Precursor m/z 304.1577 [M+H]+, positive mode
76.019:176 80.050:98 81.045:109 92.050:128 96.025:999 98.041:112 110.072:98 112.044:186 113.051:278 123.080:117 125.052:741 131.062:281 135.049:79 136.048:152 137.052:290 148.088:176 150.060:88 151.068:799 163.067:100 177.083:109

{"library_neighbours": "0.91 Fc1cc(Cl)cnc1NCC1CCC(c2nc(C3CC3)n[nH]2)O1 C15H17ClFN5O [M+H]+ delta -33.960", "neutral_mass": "303.1495", "candidate_formulas": "C14H25NO4S (0.0 ppm), C17H22ClN3 (+0.7 ppm), C13H23FN3O2P (-2.5 ppm), C15H18FN5O (+2.9 ppm), C10H24F2N3O3P (-6.3 ppm); 20 CHNOPSFCl formulas within 10 ppm", "formula": "C15H18FN5O", "groups": "pyridine, aryl fluoride", "smiles": "Fc1cccnc1NCC1CCC(c2nc(C3CC3)n[nH]2)O1", "instrument": "Bruker timsTOF Pro 2", "collision_energy": "60 eV", "ccs": "166.5"}
